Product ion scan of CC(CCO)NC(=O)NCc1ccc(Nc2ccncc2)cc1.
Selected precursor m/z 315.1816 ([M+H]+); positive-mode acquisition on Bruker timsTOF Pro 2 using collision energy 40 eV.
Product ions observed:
strong (>30%): 226.0981 [C13H12N3O+]
medium (5-30%): 183.0921 [C12H11N2+] 184.0997 [C12H12N2+] 200.1186 [C12H14N3+]
weak (<5%): 171.0920 [C11H11N2+]
